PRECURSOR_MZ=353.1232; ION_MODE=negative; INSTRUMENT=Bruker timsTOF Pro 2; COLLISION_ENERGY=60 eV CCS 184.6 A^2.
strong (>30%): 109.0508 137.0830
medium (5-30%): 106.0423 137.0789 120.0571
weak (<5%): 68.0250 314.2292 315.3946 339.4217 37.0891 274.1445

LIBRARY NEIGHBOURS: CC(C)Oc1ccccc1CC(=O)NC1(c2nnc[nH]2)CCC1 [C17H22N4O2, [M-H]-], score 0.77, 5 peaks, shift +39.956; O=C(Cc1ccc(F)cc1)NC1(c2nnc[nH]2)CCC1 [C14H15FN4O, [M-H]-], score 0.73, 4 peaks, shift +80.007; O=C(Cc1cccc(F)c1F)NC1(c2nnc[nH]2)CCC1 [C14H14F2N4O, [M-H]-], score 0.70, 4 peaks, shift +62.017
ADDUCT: [M-H]-
CANDIDATE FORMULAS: C16H17F3N4O2 (+0.3 ppm), C12H24FN4O3PS (+4.0 ppm), C14H23FO9 (-6.0 ppm), C10H19F5N4O4 (-6.1 ppm), C16H26ClF2O2P (-6.3 ppm); 82 CHNOPSFCl formulas within 10 ppm
FORMULA: C16H17F3N4O2
SMILES: O=C(Cc1cccc(OCC(F)(F)F)c1)NC1(c2nnc[nH]2)CCC1
